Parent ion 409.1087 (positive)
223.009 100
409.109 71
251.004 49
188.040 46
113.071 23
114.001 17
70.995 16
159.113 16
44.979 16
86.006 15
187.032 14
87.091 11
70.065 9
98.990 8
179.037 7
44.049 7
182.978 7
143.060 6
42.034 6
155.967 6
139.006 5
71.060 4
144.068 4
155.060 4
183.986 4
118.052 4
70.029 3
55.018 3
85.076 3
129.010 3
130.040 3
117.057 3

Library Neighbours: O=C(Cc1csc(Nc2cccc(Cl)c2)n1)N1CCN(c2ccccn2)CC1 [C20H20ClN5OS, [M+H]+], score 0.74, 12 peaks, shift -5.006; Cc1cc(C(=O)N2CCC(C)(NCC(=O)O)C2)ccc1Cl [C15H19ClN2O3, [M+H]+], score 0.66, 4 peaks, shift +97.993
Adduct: [M+H]+
Candidate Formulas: C19H13F5N4O (+1.2 ppm), C18H21ClN4O3S (-2.1 ppm), C13H18F2N6O5S (-3.2 ppm), C13H23F3N2O5S2 (+3.4 ppm), C13H23F2O10P (+4.2 ppm); 115 CHNOPSFCl formulas within 5 ppm
Formula: C18H21ClN4O3S
Fragments: 251.004 C11H8ClN2OS+, 223.009 C10H8ClN2S+, 188.040 C10H8N2S+, 159.113 C7H15N2O2+, 113.071 C5H9N2O+
Smiles: CCOC(=O)N1CCN(C(=O)Cc2csc(Nc3cccc(Cl)c3)n2)CC1
Instrument: Orbitrap ID-X, MSn scans merged into one pseudo-MS2
Collision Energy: merged NCE 20/40/45/60
